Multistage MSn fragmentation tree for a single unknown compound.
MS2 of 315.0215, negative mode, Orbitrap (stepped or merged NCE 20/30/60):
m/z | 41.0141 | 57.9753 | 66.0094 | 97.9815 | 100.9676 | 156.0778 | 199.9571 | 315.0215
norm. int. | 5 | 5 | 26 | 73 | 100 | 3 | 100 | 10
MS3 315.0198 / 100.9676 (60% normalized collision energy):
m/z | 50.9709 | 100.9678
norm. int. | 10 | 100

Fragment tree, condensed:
C8H10F3N4O2S2-, minus C7H10N4O2S gives CF3S-
1. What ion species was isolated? [M-H]-
2. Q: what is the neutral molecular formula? C8H11F3N4O2S2
3. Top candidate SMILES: CC(CO)CNC(=O)Nc1nnc(SC(F)(F)F)s1
